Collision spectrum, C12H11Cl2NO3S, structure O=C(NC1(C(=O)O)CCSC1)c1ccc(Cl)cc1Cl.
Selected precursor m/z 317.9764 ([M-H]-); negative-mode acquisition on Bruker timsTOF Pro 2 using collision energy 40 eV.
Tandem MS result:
> 30 %: 144.961. 5–30 %: 227.998,228.002,229.000. ≤ 5 %: 229.006.
